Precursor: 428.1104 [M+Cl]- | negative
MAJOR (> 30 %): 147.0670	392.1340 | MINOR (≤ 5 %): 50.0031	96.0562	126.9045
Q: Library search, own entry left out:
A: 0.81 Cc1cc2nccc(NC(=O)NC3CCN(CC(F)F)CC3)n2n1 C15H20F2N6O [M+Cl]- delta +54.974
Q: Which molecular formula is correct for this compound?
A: C18H18F3N5O2
Q: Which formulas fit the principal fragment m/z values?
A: 392.1340 C18H17F3N5O2-; 147.0670 C7H7N4-
Q: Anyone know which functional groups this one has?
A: urea, benzene ring, pyrazole, pyrimidine, trifluoromethyl
Q: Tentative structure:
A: C(OCc1ccc(CNC(=O)Nc2ccnc3cc(C)nn23)cc1)C(F)(F)F
Q: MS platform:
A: Orbitrap ID-X
Q: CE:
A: NCE 15/20/60 merged
